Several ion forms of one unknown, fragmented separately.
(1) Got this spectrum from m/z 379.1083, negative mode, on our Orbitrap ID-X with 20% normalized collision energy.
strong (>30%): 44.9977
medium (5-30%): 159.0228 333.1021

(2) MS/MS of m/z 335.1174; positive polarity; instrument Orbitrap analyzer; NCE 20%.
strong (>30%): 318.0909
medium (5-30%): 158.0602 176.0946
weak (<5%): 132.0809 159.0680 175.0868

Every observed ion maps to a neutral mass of 334.1101 from 379.1083 as [M+HCOO]-, 334.1101 from 335.1174 as [M+H]+.
formula	C15H18N4O3S
fragments	from the [M+H]+ precursor, 318.0909 C15H16N3O3S+; 176.0946 C10H12N2O+; 158.0602 C10H8NO+
smiles	CCn1cc(S(=O)(=O)N2CCCc3c(C(N)=O)cccc32)cn1
